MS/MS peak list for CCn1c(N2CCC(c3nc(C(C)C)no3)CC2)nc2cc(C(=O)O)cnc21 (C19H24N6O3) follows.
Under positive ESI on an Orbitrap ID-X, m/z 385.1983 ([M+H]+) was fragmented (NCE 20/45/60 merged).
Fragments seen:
(219.0877 100) <C10H11N4O2+>;
(191.0563 80) <C8H7N4O2+>;
(385.1984 39) <C19H25N6O3+>;
(245.1033 30) <C12H13N4O2+>;
(273.1347 21) <C14H17N4O2+>;
(217.0721 21) <C10H9N4O2+>;
(301.1297 13);
(164.0454 12) <C7H6N3O2+>
